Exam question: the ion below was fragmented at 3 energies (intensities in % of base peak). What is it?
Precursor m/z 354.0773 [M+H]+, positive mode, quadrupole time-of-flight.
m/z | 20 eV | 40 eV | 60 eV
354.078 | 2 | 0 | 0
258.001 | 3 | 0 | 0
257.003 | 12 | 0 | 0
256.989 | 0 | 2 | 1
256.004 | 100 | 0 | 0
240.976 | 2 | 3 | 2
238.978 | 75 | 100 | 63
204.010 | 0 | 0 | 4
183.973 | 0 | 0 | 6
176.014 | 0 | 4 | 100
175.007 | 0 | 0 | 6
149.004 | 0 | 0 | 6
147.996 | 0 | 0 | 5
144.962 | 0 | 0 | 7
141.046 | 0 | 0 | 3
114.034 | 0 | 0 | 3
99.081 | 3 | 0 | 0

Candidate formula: C16H17Cl2N3O2
Common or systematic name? 1-(3,4-dichlorophenyl)-N-(4-methyloxan-4-yl)-1H-pyrazole-3-carboxamide
Identify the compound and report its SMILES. CC1(NC(=O)c2ccn(-c3ccc(Cl)c(Cl)c3)n2)CCOCC1
